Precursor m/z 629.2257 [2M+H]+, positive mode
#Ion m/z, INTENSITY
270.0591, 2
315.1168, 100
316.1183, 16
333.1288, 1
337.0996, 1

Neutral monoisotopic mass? 314.1089. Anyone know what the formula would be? C17H18N2O2S. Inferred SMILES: CCNC(=O)c1cccc(NC(=O)c2cc3c(s2)CCC3)c1. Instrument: Bruker timsTOF Pro 2. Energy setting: 20 eV. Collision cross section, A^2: 249.6.
